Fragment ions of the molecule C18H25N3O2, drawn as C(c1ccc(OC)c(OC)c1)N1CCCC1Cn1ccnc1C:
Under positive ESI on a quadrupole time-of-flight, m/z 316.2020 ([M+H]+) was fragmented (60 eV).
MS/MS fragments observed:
90.047; 0.100 (C7H6+)
91.055; 0.114 (C7H7+)
106.042; 0.098
107.050; 0.627 (C7H7O+)
108.057; 0.200
135.045; 0.198 (C8H7O2+)
136.052; 0.082
151.076; 1.000 (C9H11O2+)
Collision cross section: 168.2
